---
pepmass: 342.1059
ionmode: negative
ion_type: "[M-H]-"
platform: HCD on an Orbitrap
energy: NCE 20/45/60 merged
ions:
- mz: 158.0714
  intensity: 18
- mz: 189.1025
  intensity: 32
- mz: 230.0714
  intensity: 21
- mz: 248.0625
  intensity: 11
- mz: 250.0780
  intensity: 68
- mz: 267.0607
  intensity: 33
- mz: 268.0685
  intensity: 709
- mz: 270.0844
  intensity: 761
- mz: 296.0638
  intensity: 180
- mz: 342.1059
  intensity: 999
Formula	C18H15F2N3O2
Smiles	CCOC(=O)c1cnc2nc(C)ccc2c1Nc1ccc(F)c(F)c1
